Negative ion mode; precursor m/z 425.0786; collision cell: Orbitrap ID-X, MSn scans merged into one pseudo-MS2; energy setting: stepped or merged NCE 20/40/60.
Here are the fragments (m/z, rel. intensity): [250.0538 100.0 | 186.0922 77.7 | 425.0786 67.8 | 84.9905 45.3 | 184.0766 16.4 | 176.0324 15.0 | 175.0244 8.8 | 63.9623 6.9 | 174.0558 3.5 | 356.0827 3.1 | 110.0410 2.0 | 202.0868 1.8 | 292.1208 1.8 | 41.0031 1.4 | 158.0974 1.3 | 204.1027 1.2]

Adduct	[M-H]-
Candidate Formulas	C19H17F3N2O4S (-0.6 ppm), C15H21F6O3PS (+1.3 ppm), C12H21ClF2N2O10 (+1.4 ppm), C17H12ClFN10O (-2.2 ppm); 151 CHNOPSFCl formulas within 5 ppm
Formula	C19H17F3N2O4S
Smiles	O=C1CCc2cc(S(=O)(=O)Nc3ccc(OC(F)(F)F)cc3)cc3c2N1CCC3
